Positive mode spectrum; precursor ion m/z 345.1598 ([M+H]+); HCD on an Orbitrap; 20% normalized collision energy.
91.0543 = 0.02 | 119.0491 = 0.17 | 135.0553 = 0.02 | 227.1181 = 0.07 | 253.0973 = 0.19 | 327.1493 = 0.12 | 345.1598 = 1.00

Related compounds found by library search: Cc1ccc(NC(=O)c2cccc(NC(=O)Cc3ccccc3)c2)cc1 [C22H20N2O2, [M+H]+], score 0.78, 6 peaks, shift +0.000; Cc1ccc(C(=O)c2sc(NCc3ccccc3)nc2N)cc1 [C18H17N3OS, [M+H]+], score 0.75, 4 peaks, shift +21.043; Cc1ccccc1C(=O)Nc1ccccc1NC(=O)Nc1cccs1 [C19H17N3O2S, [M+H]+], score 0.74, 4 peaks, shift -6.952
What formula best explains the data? C22H20N2O2
Losses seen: H2O (water) to 327.1493, C7H8 (toluene) to 253.0973
What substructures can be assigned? amide, benzene ring
Can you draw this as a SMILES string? Cc1ccccc1C(=O)Nc1cccc(NC(=O)Cc2ccccc2)c1
